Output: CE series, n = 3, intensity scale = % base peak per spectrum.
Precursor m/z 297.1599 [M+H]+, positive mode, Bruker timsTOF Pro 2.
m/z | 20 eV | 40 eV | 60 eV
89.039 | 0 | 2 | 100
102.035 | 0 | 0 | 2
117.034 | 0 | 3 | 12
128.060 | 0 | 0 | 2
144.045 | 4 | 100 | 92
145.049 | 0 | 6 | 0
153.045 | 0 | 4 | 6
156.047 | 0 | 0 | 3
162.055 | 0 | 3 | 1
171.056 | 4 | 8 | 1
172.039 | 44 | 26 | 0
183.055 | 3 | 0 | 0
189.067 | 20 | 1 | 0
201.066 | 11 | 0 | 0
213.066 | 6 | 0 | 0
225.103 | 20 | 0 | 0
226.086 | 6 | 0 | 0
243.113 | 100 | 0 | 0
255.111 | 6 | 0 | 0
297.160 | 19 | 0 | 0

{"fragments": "243.113 C14H15N2O2+, 225.103 C14H13N2O+, 201.066 C11H9N2O2+, 189.067 C10H9N2O2+, 172.039 C10H6NO2+, 144.045 C9H6NO+", "formula": "C18H20N2O2", "smiles": "O=C(c1cc2ccccc2c(=O)[nH]1)N(CC1CC1)CC1CC1", "name": "N,N-bis(cyclopropylmethyl)-1-oxo-1,2-dihydroisoquinoline-3-carboxamide"}
